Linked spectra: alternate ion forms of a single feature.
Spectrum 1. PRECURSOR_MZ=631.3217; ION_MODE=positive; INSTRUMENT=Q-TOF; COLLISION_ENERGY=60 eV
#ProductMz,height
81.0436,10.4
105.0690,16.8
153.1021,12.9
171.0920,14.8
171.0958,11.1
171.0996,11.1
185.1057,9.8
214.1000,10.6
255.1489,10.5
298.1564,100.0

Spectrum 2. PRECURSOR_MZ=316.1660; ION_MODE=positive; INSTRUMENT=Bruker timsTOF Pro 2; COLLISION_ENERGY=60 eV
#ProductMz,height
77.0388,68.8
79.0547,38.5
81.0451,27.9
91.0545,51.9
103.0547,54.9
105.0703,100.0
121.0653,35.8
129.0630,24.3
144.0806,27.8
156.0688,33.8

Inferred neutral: 315.1572 from 631.3217 as [2M+H]+, 315.1587 from 316.1660 as [M+H]+
1. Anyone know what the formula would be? C17H21N3O3
2. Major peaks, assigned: from the [M+H]+ precursor, 105.0703 C8H9+, 103.0547 C8H7+, 91.0545 C7H7+, 79.0547 C6H7+, 77.0388 C6H5+
3. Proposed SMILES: O=C(NCc1cccc(CO)c1)C1CCCOC1c1cn[nH]c1
